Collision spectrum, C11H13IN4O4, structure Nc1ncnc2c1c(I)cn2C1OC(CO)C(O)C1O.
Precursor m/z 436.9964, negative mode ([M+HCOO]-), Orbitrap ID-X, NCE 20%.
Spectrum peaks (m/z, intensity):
[44.998]=20  [258.948]=73  [390.989]=100
